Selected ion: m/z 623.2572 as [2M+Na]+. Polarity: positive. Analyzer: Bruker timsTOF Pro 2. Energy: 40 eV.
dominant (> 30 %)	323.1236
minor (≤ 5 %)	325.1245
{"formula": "C14H16N6O2", "precursor_ion": "C28H32N12NaO4+", "fragments": "323.1236 C14H16N6NaO2+"}
